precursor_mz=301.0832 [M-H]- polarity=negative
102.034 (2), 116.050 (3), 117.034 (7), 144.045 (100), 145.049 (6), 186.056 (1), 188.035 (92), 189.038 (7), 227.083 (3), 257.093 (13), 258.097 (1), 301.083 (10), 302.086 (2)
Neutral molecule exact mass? 302.0903
Candidate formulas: C15H14N2O5 (+0.7 ppm), C8H20ClN4O4P (-2.0 ppm), C16H15FN2OS (+5.2 ppm); 52 CHNOPSFCl formulas within 10 ppm
Which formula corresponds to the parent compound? C15H14N2O5
Annotated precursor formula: C15H13N2O5-
Product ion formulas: 257.093 C14H13N2O3-; 144.045 C9H6NO-; 116.050 C8H6N-
What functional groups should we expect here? carboxylic acid; amide; benzene ring; morpholine
Can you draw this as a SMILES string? O=C(O)C1COCCN1C(=O)c1coc(-c2ccccc2)n1
Instrument: Bruker timsTOF Pro 2
Which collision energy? 20/40/60 eV combined
CCS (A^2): 233.8
